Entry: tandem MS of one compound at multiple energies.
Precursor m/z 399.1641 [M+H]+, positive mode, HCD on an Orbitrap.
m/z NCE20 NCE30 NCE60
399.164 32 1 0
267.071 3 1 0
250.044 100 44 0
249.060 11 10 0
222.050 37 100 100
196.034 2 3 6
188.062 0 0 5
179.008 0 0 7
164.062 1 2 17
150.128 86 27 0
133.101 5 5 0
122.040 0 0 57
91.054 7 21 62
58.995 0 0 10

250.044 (C11H9FN3OS+) dominates at low energy and 222.050 (C10H9FN3S+) at high energy.
1. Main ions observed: 250.044 C11H9FN3OS+, 249.060 C11H10FN4S+, 222.050 C10H9FN3S+, 164.062 C8H7FN3+, 150.128 C10H16N+, 91.054 C7H7+
2. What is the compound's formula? C21H23FN4OS
3. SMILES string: CC(CCc1ccccc1)NC(=O)C(C)Sc1n[nH]c(-c2ccccc2F)n1
